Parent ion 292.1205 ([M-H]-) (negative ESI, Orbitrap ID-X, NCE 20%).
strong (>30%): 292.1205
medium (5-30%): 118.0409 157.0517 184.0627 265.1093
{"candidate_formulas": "C16H15N5O (+0.4 ppm), C8H16F5N5O (+0.9 ppm), C16H23NS2 (+2.0 ppm), C8H19N7O3S (+2.6 ppm), C13H16FN5O2 (-3.5 ppm); 11 CHNOPSFCl formulas within 5 ppm", "formula": "C16H15N5O", "fragments": "265.1093 C15H13N4O-; 184.0627 C9H6N5-; 157.0517 C8H5N4-; 118.0409 C6H4N3-", "neutral_losses": "CHN (hydrogen cyanide) to 265.1093", "smiles": "CC1=C(C(=O)Nc2cnn(-c3ncccc3C#N)c2)CCC1"}
